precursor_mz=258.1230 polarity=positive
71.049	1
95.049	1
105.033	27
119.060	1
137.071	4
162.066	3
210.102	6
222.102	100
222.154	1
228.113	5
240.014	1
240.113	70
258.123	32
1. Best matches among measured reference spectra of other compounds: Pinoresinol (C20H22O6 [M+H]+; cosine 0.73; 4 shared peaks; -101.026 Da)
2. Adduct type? [M+H]+
3. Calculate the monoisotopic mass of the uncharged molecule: 257.1164
4. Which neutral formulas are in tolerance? C9H16ClN7 (+0.6 ppm), C9H15F4N3O (+2.3 ppm), C14H15N3O2 (-2.7 ppm), C7H12FN9O (+3.3 ppm), C6H17ClFN7O (-3.9 ppm); 6 CHNOPSFCl formulas within 5 ppm
5. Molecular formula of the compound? C14H15N3O2
6. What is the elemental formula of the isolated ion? C14H16N3O2+
7. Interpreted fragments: 240.113 C14H14N3O+, 222.102 C14H12N3+, 105.033 C7H5O+
8. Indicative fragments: 105.033 = benzoyl
9. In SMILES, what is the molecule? O=C(Nc1cc(C2CCCO2)n[nH]1)c1ccccc1
10. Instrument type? Orbitrap ID-X
11. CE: 30% (normalized)
